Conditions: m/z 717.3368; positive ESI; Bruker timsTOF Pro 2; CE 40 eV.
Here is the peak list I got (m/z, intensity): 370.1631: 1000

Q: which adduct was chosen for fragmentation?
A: [2M+Na]+
Q: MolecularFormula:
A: C19H25NO5
